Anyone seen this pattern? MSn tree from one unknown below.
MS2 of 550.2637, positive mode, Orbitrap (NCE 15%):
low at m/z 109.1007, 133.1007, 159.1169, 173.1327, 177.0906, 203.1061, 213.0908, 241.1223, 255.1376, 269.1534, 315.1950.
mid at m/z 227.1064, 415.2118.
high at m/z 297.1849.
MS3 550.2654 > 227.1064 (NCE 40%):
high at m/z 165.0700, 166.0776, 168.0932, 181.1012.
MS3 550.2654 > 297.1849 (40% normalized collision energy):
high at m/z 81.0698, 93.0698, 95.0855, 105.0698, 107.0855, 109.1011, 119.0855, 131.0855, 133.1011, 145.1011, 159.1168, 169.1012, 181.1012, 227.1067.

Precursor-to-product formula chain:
C28H40NO10+ -(C13H25NO8)-> C15H15O2+
C28H40NO10+ -(C8H15NO8)-> C20H25O2+
{"adduct": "[M+NH4]+", "formula": "C28H36O10", "smiles": "C=C1CCC2C(C)(COC(=O)CCC(=O)O)C(OC(=O)CCC(=O)O)CCC2(C)C1C=CC1=CCOC1=O", "name": "Dehydroandrographolide succinate"}
